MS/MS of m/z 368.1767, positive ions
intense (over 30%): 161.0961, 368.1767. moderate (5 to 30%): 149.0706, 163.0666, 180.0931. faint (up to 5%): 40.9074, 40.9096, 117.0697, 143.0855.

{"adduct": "[M+H]+", "formula": "C21H22FN3O2", "smiles": "c1cc(F)cc2nc(CNC(=O)C3(c4ccccc4)CCOCC3)n(C)c12", "instrument": "Orbitrap ID-X", "collision_energy": "NCE 20"}
